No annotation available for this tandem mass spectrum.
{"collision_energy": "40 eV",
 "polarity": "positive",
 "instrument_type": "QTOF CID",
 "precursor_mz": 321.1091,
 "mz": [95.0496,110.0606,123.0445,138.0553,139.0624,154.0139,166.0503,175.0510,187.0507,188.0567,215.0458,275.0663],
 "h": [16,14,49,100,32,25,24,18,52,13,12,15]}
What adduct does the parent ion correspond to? [M+H]+
Empirical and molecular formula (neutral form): C15H16N2O6
2D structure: CCOc1ccc(OC)cc1NC(=O)c1cc(C(=O)OC)on1
